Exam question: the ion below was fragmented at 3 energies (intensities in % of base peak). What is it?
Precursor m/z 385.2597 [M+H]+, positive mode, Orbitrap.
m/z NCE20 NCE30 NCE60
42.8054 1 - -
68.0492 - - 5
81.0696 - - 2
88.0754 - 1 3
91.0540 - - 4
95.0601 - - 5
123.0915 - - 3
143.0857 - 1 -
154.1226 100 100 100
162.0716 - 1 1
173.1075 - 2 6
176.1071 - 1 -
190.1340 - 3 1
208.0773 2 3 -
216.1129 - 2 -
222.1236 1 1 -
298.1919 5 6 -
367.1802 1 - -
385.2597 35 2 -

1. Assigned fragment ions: 154.1226 C9H16NO+
2. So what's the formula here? C22H32N4O2
3. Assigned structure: Cn1nccc1C1=CC2CCC(C1)N2C(=O)CC1(N2CCOCC2)CCCC1
